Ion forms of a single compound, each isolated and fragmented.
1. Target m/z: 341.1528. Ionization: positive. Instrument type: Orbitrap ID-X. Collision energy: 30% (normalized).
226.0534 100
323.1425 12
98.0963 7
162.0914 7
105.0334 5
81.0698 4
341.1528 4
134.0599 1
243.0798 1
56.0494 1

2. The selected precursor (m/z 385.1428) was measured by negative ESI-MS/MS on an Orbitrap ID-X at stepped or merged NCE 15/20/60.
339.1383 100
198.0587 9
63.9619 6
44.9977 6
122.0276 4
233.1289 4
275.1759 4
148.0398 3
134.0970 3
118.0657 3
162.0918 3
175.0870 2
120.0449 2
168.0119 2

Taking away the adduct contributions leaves 340.1455 from 341.1528 as [M+H]+, 340.1446 from 385.1428 as [M+HCOO]-.
formula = C16H24N2O4S
fragments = from the [M+HCOO]- precursor, 339.1383 C16H23N2O4S-, 198.0587 C9H12NO2S-, 122.0276 C3H8NO2S-, 63.9619 O2S-
smiles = O=S(=O)(NC(C)C)c1ccc(C(=O)N2CCC(C)C(O)C2)cc1
